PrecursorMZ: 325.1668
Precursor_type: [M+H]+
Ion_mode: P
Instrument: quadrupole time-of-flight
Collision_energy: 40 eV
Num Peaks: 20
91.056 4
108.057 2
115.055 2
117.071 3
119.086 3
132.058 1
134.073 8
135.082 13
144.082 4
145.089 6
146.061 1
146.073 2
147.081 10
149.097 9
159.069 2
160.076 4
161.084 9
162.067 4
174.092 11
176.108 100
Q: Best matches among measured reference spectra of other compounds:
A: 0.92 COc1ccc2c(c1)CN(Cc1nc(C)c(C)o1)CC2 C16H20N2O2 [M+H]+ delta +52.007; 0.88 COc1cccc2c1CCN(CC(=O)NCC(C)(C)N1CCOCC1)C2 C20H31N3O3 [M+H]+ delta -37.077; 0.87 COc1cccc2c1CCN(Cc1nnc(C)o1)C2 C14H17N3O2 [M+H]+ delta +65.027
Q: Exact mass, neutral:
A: 324.1586
Q: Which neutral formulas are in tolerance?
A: C12H26Cl2N6 (-0.2 ppm), C18H20N4O2 (+2.8 ppm), C10H25ClN8S (-5.0 ppm), C14H26ClFN2O3 (-6.4 ppm), C15H26F2O3S (+7.6 ppm); 33 CHNOPSFCl formulas within 10 ppm
Q: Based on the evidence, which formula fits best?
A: C18H20N4O2
Q: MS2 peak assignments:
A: 176.108 C11H14NO+; 174.092 C11H12NO+; 161.084 C8H9N4+; 149.097 C10H13O+; 147.081 C10H11O+; 145.089 C10H11N+; 135.082 C9H11O+; 134.073 C7H8N3+
Q: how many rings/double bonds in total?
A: 11
Q: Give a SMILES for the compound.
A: COc1ccc2c(c1)CN(Cc1cc(-c3cnn(C)c3)no1)CC2
Q: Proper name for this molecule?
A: 7-methoxy-2-{[3-(1-methyl-1H-pyrazol-4-yl)-1,2-oxazol-5-yl]methyl}-1,2,3,4-tetrahydroisoquinoline
